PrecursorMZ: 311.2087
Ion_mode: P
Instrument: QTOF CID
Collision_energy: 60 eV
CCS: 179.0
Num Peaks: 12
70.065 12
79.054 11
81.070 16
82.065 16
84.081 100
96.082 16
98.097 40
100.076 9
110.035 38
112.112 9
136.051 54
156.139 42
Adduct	[M+H]+
Formula	C15H26N4O3
Smiles	CCOC(=O)c1cnn(CCN2CC(C)OC(C)(C)C2)c1N
Name	ethyl 5-amino-1-[2-(2,2,6-trimethylmorpholin-4-yl)ethyl]-1H-pyrazole-4-carboxylate
